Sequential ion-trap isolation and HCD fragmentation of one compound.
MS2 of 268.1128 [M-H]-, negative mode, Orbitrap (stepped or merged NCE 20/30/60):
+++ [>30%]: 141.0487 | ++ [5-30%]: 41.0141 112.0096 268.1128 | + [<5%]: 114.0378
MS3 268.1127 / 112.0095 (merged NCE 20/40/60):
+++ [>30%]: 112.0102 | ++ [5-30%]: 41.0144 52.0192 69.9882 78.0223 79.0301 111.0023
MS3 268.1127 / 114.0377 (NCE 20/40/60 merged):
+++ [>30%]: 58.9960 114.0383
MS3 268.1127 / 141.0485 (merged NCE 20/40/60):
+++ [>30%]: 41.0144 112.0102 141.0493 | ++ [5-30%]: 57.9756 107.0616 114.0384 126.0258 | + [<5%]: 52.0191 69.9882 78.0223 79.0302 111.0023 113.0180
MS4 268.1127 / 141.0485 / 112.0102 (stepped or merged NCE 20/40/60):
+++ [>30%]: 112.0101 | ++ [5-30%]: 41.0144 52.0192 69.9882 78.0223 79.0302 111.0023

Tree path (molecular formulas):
C12H18N3O2S-, minus C8H14NO2 gives C4H4N2S-
C12H18N3O2S-, minus C7H10N2O2 gives C5H8NS-
C12H18N3O2S-, minus C6H9NO2 gives C6H9N2S-, minus C2H5 gives C4H4N2S-
formula	C12H19N3O2S
smiles	CCc1nc(NC(=O)NCC2CCCO2)sc1C
